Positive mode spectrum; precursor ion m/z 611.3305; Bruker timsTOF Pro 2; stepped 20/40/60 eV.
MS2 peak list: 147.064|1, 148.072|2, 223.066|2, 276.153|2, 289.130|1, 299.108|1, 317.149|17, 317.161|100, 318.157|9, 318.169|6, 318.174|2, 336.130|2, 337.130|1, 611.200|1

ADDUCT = [2M+Na]+
FORMULA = C14H22N4O3
GROUPS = amide; lactam
SMILES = CCc1noc(CCCC(=O)NC2CCCCNC2=O)n1
